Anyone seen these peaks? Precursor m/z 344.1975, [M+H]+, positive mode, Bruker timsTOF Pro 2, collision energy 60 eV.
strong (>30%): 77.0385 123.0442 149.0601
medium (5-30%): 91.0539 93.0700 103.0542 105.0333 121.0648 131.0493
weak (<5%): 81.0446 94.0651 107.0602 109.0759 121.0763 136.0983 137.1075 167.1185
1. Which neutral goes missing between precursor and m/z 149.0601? C10H17N3O
2. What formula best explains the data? C19H25N3O3
3. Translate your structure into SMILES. n1(CC)cc(C2OCCC2CNCc2ccc3c(c2)OCCO3)cn1
